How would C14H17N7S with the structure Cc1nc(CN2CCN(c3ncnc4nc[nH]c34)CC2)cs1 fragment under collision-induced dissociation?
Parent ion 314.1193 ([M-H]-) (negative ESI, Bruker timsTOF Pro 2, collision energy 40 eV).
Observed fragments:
STRONG, over 30% | 146.0475 [C6H4N5-],201.0890 [C9H9N6-],314.1209 [C14H16N7S-],160.0626 [C7H6N5-]
MEDIUM, 5 to 30% | 203.1021,158.0477 [C7H4N5-],132.0443 [C6H4N4-],133.0383 [C5H3N5-]
WEAK, up to 5% | 174.0800 [C8H8N5-],144.0309 [C6H2N5-],118.0280 [C5H2N4-],173.0576 [C7H5N6-],134.0486 [C5H4N5-],148.0676
Collision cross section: 183.1
